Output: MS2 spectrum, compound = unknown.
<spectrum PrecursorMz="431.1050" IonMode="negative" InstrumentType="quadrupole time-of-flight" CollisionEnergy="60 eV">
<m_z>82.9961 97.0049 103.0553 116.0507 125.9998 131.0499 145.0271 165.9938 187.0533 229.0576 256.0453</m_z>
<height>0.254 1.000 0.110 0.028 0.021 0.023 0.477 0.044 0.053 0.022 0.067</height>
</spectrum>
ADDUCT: [M-H]-
FORMULA: C22H19F3N2O2S
NAME: 3-phenyl-2-[(thiophen-2-yl)formamido]-N-{[3-(trifluoromethyl)phenyl]methyl}propanamide
SMILES: C(=O)(NCc1cccc(C(F)(F)F)c1)C(Cc1ccccc1)NC(=O)c1cccs1
